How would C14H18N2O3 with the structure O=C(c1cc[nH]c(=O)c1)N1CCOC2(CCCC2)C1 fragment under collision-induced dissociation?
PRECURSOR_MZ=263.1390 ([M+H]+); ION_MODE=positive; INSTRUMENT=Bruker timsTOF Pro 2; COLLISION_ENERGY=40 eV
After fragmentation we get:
Peak m/z|Relative intensity|assignment
78.034|27|C5H4N+
79.054|11|C6H7+
81.070|32|C6H9+
94.029|29|C5H4NO+
95.037|23|C5H5NO+
96.045|100|C5H6NO+
99.081|12|C6H11O+
109.052|9|C6H7NO+
110.061|10|C6H8NO+
121.040|13|C6H5N2O+
122.025|71|C6H4NO2+
124.040|31|C6H6NO2+
137.071|26|C7H9N2O+
139.051|9|C6H7N2O2+
140.108|16|C8H14NO+
147.056|13|C8H7N2O+
151.050|12|C7H7N2O2+
165.067|26|C8H9N2O2+
168.103|10|C9H14NO2+
263.139|75|C14H19N2O3+
CCS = 167.5
